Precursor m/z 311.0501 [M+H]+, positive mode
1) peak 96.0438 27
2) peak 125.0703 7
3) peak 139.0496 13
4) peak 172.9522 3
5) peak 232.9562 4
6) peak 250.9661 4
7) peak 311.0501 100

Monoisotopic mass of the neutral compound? 310.0429. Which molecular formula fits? C12H15BrN4O. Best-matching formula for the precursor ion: C12H16BrN4O+. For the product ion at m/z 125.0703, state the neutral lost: C6H7BrN2. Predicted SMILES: Cc1cc(CN2CC(Cn3cc(Br)cn3)C2)on1. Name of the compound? 5-({3-[(4-bromo-1H-pyrazol-1-yl)methyl]azetidin-1-yl}methyl)-3-methyl-1,2-oxazole. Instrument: Orbitrap ID-X. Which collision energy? NCE 20%.
